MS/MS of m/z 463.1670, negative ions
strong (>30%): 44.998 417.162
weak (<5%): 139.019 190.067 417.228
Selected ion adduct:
[M+HCOO]-
Elemental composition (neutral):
C25H23FN2O3
Canonical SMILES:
c1cccc(-c2ccc(CNC(=O)C3CC(O)CN3C(=O)c3ccc(F)cc3)cc2)c1
Instrument:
Orbitrap ID-X
Collision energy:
NCE 20%
